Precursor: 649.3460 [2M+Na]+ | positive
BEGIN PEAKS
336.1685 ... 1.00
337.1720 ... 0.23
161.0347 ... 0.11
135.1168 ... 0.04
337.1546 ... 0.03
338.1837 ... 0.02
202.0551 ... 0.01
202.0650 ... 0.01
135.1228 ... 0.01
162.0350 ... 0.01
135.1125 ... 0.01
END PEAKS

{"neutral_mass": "313.1790", "formula": "C18H23N3O2", "fragments": "336.1685 C18H23N3NaO2+, 161.0347 C8H5N2O2+, 135.1168 C10H15+", "smiles": "N(CCC#N)(C(=O)c1ncoc1C)C12CC3CC(CC(C3)C1)C2", "instrument": "Bruker timsTOF Pro 2", "collision_energy": "60 eV", "ccs": "254.1"}
